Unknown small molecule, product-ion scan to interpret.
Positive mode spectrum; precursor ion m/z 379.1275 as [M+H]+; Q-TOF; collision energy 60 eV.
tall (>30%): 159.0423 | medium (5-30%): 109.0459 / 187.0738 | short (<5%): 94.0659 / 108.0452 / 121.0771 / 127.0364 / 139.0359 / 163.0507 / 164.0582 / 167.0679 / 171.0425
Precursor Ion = C19H18F3N2O3+
Formula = C19H17F3N2O3
Rdbe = 11
Groups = amide, benzene ring, trifluoromethyl
Name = 2-methyl-N-(3-methyl-2-oxo-2,3-dihydro-1,3-benzoxazol-6-yl)-2-[3-(trifluoromethyl)phenyl]propanamide
Smiles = Cn1c(=O)oc2cc(NC(=O)C(C)(C)c3cccc(C(F)(F)F)c3)ccc21
